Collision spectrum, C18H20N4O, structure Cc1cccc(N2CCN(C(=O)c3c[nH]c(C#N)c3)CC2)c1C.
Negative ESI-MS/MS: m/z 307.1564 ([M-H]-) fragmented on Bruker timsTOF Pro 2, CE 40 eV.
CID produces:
S (>30%) | 90.0227; 307.1566
M (5-30%) | 91.0302; 118.0169
W (<5%) | 104.0383; 119.0245; 132.0325; 146.0355; 158.0350; 160.0509; 174.0674; 186.0670
Collision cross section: 184.7
